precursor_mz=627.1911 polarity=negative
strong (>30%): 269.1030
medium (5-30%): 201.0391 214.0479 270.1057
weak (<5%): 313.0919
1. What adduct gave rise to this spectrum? [2M-H]-
2. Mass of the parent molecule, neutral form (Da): 314.0991
3. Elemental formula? C13H13F3N4O2
4. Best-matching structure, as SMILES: O=C(O)C1CCCN(c2nccn3nc(C(F)(F)F)cc23)C1
5. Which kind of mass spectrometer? Bruker timsTOF Pro 2
6. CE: 60 eV
7. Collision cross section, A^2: 225.9
